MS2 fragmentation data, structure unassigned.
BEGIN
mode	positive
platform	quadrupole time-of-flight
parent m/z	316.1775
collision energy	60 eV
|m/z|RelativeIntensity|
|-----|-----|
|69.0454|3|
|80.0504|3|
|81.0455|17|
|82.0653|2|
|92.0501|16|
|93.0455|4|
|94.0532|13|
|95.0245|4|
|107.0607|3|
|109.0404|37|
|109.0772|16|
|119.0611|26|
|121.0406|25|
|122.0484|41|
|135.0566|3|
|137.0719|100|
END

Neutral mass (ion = [M+H]+): 316.1775 - 1.0073 = 315.1702 Da.
Formula: C16H21N5O2, +2.2 ppm, RDBE 9 (one of 24 candidates at 10 ppm).
Fragment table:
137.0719 C7H9N2O+, loss of C9H13N3O
121.0406 C6H5N2O+, loss of C10H17N3O
119.0611 C7H7N2+, loss of C9H15N3O2
109.0772 C6H9N2+, loss of C10H13N3O2
109.0404 C5H5N2O+, loss of C11H17N3O
92.0501 C6H6N+, loss of C10H16N4O2
81.0455 C4H5N2+, loss of C12H17N3O2
Product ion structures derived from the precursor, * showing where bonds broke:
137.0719 *C(=O)c1cn[nH]c1C(C)C
109.0772 *c1cn[nH]c1C(C)C
109.0404 *c1nc(C2CC2)no1
Record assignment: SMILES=CC(C)c1[nH]ncc1C(=O)N1CCC(c2nc(C3CC3)no2)C1; formula=C16H21N5O2
